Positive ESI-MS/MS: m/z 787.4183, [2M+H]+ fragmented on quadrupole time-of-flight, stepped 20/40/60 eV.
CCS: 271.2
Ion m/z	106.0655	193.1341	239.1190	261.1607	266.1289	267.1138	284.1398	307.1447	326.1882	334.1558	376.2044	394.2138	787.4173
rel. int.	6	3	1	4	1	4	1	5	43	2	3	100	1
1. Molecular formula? C23H27N3O3
2. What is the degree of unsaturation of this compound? 12
3. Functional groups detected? amide, benzene ring
4. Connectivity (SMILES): CC(C)NC(=O)Cc1ccc(NC(=O)Cc2ccc(NC(=O)C3CC3)cc2)cc1
5. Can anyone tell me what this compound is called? N-(4-{[(4-{[(propan-2-yl)carbamoyl]methyl}phenyl)carbamoyl]methyl}phenyl)cyclopropanecarboxamide
